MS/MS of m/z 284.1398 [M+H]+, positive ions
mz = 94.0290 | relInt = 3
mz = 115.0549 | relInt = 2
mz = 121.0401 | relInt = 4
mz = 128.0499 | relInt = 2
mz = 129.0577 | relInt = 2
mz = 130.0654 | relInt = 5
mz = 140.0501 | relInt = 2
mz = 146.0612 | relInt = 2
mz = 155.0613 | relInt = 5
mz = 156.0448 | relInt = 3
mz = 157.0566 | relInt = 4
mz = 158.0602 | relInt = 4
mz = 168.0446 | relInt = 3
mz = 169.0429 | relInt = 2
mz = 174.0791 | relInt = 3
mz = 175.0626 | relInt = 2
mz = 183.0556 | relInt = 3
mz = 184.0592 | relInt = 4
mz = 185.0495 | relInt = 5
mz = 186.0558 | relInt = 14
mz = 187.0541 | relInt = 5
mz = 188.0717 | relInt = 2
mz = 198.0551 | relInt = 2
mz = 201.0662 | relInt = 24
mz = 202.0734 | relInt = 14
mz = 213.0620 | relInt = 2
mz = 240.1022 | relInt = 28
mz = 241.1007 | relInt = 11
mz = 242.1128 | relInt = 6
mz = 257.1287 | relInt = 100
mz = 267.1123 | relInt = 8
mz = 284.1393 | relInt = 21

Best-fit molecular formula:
C16H17N3O2
MS2 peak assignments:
267.1123 C16H15N2O2+; 158.0602 C10H8NO+; 156.0448 C10H6NO+; 130.0654 C9H8N+; 121.0401 C6H5N2O+; 94.0290 C5H4NO+
Which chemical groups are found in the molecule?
amide, benzene ring, pyrimidine
Which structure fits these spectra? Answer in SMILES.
Cc1ncncc1C(=O)N1CC(C)(C)Oc2ccccc21
Instrument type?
Bruker timsTOF Pro 2
Which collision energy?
20/40/60 eV combined
Collision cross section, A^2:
166.4
